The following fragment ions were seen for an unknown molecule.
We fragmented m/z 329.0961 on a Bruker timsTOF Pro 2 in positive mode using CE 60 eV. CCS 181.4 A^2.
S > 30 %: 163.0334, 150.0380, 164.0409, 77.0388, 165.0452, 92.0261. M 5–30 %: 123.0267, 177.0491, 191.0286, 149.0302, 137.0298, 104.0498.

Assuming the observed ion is [M+H]+, M is 329.0961 - 1.0073 = 328.0888 Da.
At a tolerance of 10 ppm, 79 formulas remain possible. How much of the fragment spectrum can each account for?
C10H16N8OS2 -0.1 ppm, 92%
C14H17FN2O4S -1.5 ppm, 92%
C17H16N2O3S +2.0 ppm, 100%
C12H17ClN6OS +4.6 ppm, 92%
C11H17N6O2PS +5.2 ppm, 100%
Rather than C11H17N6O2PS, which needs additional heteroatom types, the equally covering C17H16N2O3S is selected (+2.0 ppm, RDBE 11).
Going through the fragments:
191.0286 C9H7N2OS+, loss of C8H10O2
177.0491 C9H9N2S+, loss of C8H8O3
164.0409 C8H8N2S+, loss of C9H9O3
163.0334 C8H7N2S+, loss of C9H10O3
150.0380 C8H8NS+, loss of C9H9NO3
92.0261 C6H4O+, loss of C11H13N2O2S
77.0388 C6H5+, loss of C11H12N2O3S; phenyl
Substructures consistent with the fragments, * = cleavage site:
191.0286 *C(=O)Nc1nc2ccc(C)cc2s1
164.0409 *Nc1nc2ccc(C)cc2s1
163.0334 *Nc1nc2ccc(C)cc2s1
150.0380 *c1nc2ccc(C)cc2s1
Result: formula C17H16N2O3S, SMILES COc1ccc(OCC(=O)Nc2nc3ccc(C)cc3s2)cc1
